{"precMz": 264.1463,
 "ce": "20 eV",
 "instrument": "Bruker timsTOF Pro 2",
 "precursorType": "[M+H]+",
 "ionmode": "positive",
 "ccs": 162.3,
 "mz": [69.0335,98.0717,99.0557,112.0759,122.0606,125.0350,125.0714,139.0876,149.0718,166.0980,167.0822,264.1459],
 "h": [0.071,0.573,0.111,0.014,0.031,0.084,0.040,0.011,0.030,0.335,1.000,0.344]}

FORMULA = C12H17N5O2
SMILES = Cc1nc(C)n(C(C)CC(=O)Nc2cc(C)on2)n1
